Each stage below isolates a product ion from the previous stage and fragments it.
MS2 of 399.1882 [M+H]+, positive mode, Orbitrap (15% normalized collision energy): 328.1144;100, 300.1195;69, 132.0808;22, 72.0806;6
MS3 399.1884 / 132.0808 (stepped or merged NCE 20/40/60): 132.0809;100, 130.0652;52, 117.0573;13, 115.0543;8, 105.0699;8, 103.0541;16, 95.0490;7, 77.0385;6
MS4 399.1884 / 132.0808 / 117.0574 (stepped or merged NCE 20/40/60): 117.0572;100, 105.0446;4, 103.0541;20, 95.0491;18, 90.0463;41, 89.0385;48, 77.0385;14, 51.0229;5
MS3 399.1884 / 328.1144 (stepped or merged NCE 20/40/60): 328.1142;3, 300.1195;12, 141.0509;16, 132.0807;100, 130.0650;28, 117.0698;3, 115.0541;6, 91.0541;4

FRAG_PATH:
C23H25F2N2O2+, minus C14H15F2NO2 gives C9H10N+, minus CH3 gives C8H7N+
C23H25F2N2O2+, minus C4H9N gives C19H16F2NO2+
- Provide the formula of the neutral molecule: C23H24F2N2O2
- Structure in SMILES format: O=C(C1Cc2ccccc2CN1C(=O)Cc1ccc(C(F)F)cc1)N1CCCC1
